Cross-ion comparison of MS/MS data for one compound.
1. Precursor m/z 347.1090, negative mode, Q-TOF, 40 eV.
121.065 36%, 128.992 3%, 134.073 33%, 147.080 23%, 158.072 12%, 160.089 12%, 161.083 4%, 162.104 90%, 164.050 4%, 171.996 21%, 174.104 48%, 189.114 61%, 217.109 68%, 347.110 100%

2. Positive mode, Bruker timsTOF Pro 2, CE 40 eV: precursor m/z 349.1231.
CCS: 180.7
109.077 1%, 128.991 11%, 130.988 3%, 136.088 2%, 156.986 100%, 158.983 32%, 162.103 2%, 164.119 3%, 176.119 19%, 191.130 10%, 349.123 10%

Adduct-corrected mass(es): 348.1163 from 347.1090 as [M-H]-, 348.1158 from 349.1231 as [M+H]+.
{"formula": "C17H18ClFN4O", "fragments": "from the [M+H]+ precursor, 156.986 C7H3ClFO+; 128.991 C6H3ClF+", "name": "1-(3-chloro-5-fluorobenzoyl)-3-(5-cyclopropyl-1H-1,2,4-triazol-3-yl)piperidine", "smiles": "O=C(c1cc(F)cc(Cl)c1)N1CCCC(c2n[nH]c(C3CC3)n2)C1"}
